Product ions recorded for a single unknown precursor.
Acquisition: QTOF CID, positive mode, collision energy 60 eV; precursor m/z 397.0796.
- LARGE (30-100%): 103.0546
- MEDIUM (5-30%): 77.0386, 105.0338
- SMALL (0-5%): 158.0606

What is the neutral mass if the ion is [M+H]+? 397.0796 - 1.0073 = 396.0723 Da.
Searched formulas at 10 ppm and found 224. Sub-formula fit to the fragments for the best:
C16H17N2O8P +0.2 ppm, 100%
C19H8N8O3 +1.0 ppm, 100%
C19H16N4O2S2 +2.2 ppm, 100%
Candidates C19H16N4O2S2 and C19H8N8O3 share identical fragment coverage; final call C19H16N4O2S2 (+2.2 ppm, RDBE 14).
Assigned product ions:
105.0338 C7H5O+, loss of C12H12N4OS2
77.0386 C6H5+, loss of C13H12N4O2S2; phenyl
The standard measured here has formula C19H16N4O2S2 and structure COc1ccccc1Nc1nnc(SCc2ncc(-c3ccccc3)o2)s1.
